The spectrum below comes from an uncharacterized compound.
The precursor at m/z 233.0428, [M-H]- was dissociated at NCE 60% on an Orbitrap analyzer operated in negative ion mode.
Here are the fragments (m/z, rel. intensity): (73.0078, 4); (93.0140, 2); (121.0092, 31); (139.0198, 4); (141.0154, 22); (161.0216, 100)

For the [M-H]- case the neutral comes to 233.0428 + 1.0073 = 234.0501 Da.
Taking C10H9F3O3 from the 9 candidates at 5 ppm (-1.3 ppm error, RDBE 5).
Proposed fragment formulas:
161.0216 C7H4F3O-, loss of C3H4O2
141.0154 C7H3F2O-, loss of C3H5FO2
121.0092 C7H2FO-, loss of C3H6F2O2
73.0078 C6H-, loss of C4H7F3O3
All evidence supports C10H9F3O3 with the connectivity CC(Oc1ccc(C(F)(F)F)cc1)C(=O)O.
